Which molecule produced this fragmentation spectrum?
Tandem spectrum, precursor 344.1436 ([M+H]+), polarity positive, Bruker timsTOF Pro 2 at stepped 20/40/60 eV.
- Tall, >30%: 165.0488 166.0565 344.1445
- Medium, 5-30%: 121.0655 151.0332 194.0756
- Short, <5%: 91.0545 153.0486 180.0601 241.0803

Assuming [M+H]+, what neutral mass results? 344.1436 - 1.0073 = 343.1363 Da.
With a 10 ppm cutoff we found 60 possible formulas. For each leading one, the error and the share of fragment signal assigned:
C15H22FN3O3S -0.8 ppm, 97%
C18H21N3O2S +2.6 ppm, 100%
C10H17N9O5 +3.1 ppm, 88%
C17H23ClFNO3 +3.7 ppm, 91%
C13H22ClN7S +5.0 ppm, 97%
Consensus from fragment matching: C18H21N3O2S (+2.6 ppm error, RDBE 10).
Annotated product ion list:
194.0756 C9H12N3S+, loss of C9H10O2
166.0565 C8H10N2S+, loss of C10H12NO2
165.0488 C8H9N2S+, loss of C10H13NO2
151.0332 C7H7N2S+, loss of C11H15NO2
121.0655 C8H9O+, loss of C10H13N3OS
This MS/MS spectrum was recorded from COC(C(=O)N(C)Cc1c(C)nc2sc(C)cn12)c1ccccc1, which has the formula C18H21N3O2S.
